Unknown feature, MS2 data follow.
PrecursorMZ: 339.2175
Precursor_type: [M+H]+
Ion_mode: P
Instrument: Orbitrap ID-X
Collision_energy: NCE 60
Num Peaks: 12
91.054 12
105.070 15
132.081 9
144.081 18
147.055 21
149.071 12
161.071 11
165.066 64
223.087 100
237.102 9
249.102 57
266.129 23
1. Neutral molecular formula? C20H26N4O
2. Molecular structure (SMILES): CCN(CC)C(=O)c1cccnc1N1CCNC(c2ccccc2)C1
3. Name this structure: N,N-DIETHYL-2-(3-PHENYLPIPERAZIN-1-YL)PYRIDINE-3-CARBOXAMIDE
